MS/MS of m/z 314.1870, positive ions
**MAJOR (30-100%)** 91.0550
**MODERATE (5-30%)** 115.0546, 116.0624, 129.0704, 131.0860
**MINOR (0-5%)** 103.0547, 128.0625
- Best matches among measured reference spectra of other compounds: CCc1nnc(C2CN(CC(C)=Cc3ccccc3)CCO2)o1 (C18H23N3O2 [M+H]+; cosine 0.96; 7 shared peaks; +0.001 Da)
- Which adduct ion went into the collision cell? [M+H]+
- What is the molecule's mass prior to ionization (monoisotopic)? 313.1790
- Possible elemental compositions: C15H24FN3O3 (-1.4 ppm), C18H23N3O2 (+2.2 ppm), C11H28FN5S2 (+8.6 ppm), C13H21F2N7 (-9.3 ppm); 25 CHNOPSFCl formulas within 10 ppm
- What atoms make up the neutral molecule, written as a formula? C18H23N3O2
- Major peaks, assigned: 131.0860 C10H11+; 129.0704 C10H9+; 116.0624 C9H8+; 115.0546 C9H7+; 91.0550 C7H7+
- Please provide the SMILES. Cc1noc(C2CCC(CNC3CCc4ccccc4C3)O2)n1
- Name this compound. N-{[(2R,5S)-5-(3-methyl-1,2,4-oxadiazol-5-yl)oxolan-2-yl]methyl}-1,2,3,4-tetrahydronaphthalen-2-amine
- MS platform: Bruker timsTOF Pro 2
- Which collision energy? 60 eV
- Collision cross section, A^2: 172.8
